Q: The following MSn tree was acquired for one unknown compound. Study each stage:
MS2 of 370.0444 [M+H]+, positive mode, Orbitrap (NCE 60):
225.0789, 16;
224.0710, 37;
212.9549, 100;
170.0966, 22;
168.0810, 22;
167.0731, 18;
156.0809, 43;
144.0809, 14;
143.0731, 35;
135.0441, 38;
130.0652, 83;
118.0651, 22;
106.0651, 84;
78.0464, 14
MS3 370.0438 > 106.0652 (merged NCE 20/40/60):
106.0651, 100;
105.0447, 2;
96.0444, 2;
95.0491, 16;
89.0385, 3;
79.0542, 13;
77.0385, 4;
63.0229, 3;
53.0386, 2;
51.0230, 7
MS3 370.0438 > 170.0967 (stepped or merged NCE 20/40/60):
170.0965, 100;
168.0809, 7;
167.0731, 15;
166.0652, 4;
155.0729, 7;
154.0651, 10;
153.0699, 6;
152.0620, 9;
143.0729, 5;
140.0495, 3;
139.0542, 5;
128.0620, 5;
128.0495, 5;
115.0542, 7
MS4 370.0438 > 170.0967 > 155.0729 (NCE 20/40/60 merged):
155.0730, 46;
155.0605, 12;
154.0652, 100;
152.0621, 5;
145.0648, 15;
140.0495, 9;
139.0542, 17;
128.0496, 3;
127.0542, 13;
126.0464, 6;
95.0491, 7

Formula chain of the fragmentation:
C19H17BrNO2+ -(C12H9BrO2)-> C7H8N+
C19H17BrNO2+ -(C7H5BrO2)-> C12H12N+ -(CH3)-> C11H9N+
formula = C19H16BrNO2
class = Organoheterocyclic compounds > Quinolines and derivatives > Hydroquinolines
smiles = Brc1cc2c(cc1C1Nc3ccccc3C3C=CCC31)OCO2
